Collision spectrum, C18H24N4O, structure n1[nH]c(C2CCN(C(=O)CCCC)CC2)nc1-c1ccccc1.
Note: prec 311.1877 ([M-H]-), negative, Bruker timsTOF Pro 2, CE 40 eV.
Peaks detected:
**minor (0-5%)** 100.0759 [C5H10NO-]	170.0724 [C10H8N3-]	210.1037 [C13H12N3-]	225.1149 [C13H13N4-]
**moderate (5-30%)** 183.0795	198.1033 [C12H12N3-]
**major (30-100%)** 227.1302 [C13H15N4-]
